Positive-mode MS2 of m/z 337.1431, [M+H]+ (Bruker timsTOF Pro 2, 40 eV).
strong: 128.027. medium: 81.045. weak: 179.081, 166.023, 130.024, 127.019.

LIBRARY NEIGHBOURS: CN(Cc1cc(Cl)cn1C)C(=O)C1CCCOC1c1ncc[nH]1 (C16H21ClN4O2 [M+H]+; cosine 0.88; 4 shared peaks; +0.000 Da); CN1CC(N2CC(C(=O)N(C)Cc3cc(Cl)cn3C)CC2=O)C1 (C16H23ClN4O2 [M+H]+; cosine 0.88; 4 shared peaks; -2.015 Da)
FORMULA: C16H21ClN4O2
PRECURSOR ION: C16H22ClN4O2+
SMILES: O1CCCC(C(=O)N(C)Cc2cc(Cl)cn2C)C1c1cn[nH]c1
NAME: (2R,3R)-N-[(4-chloro-1-methyl-1H-pyrrol-2-yl)methyl]-N-methyl-2-(1H-pyrazol-4-yl)oxane-3-carboxamide
